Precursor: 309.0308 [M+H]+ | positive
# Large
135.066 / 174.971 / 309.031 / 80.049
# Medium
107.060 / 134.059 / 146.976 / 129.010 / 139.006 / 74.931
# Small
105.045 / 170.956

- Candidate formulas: C13H10Cl2N4O (+1.2 ppm), C18H9ClO3 (-1.6 ppm), C13H6F2N2O5 (-3.1 ppm), C10H9N6O2PS (-3.3 ppm), C11H6ClFN6O2 (+3.4 ppm); 45 CHNOPSFCl formulas within 5 ppm
- Proposed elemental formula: C13H10Cl2N4O
- Which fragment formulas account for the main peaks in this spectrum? 174.971 C7H5Cl2O+, 146.976 C6H5Cl2+, 135.066 C6H7N4+, 134.059 C6H6N4+, 129.010 C6H6ClO+
- Unsaturation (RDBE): 10
- Molecular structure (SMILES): Oc1c(Cl)cc(Cl)cc1CNc1ccc2n[nH]nc2c1
- Instrument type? Orbitrap ID-X
- Collision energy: stepped or merged NCE 20/45/60
